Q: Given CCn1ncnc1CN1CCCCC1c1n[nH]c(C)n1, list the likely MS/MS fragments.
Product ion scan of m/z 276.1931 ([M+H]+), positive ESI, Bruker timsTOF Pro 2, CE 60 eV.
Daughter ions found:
150.1033 100 C8H12N3+
136.0876 87 C7H10N3+
96.0808 64 C6H10N+
134.0720 48 C7H8N3+
122.0717 45 C6H8N3+
96.0562 39 C4H6N3+
110.0715 34 C5H8N3+
148.0871 26 C8H10N3+
92.0498 23
82.0651 20 C5H8N+
84.0560 18 C3H6N3+
78.0339 17
